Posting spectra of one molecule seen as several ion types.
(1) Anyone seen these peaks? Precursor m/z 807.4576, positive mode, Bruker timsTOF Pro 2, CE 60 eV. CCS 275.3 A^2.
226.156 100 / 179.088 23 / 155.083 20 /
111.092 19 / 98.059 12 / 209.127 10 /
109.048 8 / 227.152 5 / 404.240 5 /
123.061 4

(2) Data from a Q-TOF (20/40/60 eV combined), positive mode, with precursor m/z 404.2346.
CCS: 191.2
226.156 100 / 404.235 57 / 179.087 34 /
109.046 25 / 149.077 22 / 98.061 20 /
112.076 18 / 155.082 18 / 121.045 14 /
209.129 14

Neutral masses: 403.2252 from 807.4576 as [2M+H]+, 403.2273 from 404.2346 as [M+H]+.
Q: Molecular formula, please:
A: C22H30FN3O3
Q: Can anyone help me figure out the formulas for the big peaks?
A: from the [2M+H]+ precursor, 209.127 C11H17N2O2+; 123.061 C8H8F+; 111.092 C6H11N2+; 98.059 C5H8NO+
Q: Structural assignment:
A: O=C(NC1(c2ccc(F)cc2)CCOCC1)C1CCN(C(=O)N2CCCC2)CC1
